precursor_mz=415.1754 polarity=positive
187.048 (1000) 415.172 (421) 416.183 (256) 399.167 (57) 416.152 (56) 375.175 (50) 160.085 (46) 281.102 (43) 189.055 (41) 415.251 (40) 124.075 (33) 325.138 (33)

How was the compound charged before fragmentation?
[M+Na]+
Possible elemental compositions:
C15H32F3N2O2PS (-3.2 ppm), C22H24N4O3 (+3.4 ppm), C16H29FN4O4S (-8.1 ppm); 88 CHNOPSFCl formulas within 10 ppm
Which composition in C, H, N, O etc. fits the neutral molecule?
C22H24N4O3
Assign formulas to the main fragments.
281.102 C13H14N4NaO2+, 187.048 C8H8N2NaO2+, 160.085 C7H11N3Na+
Report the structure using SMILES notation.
C1COC(c2cnn(Cc3ccccc3)c2)C1C(=O)Nc1cn(CC)ccc1=O
Exam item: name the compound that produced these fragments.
(2S,3S)-2-(1-benzyl-1H-pyrazol-4-yl)-N-(1-ethyl-4-oxo-1,4-dihydropyridin-3-yl)oxolane-3-carboxamide
Which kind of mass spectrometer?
Bruker timsTOF Pro 2
Collision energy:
40 eV
CCS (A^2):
196.2
